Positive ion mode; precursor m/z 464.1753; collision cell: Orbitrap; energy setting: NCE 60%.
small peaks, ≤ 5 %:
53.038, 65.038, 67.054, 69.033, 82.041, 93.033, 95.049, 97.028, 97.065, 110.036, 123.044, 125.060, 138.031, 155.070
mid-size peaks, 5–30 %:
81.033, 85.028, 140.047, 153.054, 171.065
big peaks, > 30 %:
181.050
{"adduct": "[M+NH4]+", "formula": "C19H26O12", "fragments": "181.050 C9H9O4+, 171.065 C8H11O4+, 140.047 C7H8O3+", "class": "Hydrolyzable tannins", "smiles": "O=C(OCC1OC(OC(C)(C)C(=O)O)C(O)C(O)C1O)c1cc(OC)c(O)c(OC)c1"}
